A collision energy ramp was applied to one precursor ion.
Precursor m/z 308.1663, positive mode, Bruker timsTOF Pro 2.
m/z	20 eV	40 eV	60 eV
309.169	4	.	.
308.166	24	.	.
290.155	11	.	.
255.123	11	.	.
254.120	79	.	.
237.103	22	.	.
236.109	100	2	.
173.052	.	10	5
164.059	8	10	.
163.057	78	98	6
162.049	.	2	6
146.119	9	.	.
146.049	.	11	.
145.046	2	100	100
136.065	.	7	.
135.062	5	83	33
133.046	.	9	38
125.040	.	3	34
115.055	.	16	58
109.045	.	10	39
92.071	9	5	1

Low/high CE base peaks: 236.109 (C13H15FNO2+) / 145.046 (C10H6F+).
ADDUCT: [M+H]+
FRAGMENTS: 290.155 C17H21FNO2+; 254.120 C13H17FNO3+; 236.109 C13H15FNO2+; 163.057 C10H8FO+; 145.046 C10H6F+; 135.062 C9H8F+; 133.046 C9H6F+; 109.045 C7H6F+
FORMULA: C17H22FNO3
SMILES: O=C(NCC(O)COCC1CC1)C1CC1c1ccccc1F
NAME: N-[3-(cyclopropylmethoxy)-2-hydroxypropyl]-2-(2-fluorophenyl)cyclopropane-1-carboxamide
